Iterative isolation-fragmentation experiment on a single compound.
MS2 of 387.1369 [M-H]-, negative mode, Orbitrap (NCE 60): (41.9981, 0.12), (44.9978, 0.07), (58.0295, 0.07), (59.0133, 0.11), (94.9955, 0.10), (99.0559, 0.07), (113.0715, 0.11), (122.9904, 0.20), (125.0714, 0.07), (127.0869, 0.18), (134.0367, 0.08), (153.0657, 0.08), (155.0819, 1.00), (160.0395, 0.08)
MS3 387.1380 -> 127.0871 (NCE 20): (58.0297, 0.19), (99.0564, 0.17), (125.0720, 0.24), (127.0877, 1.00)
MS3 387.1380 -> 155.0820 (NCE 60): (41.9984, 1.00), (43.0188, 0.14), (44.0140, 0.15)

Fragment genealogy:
C20H23N2O4S- -(C14H12O3S)-> C6H11N2O-
C20H23N2O4S- -(C13H12O2S)-> C7H11N2O2-
{"formula": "C20H24N2O4S", "smiles": "COc1ccc(C(O)CNC(=O)C2CCCN2C(=O)Cc2cccs2)cc1"}
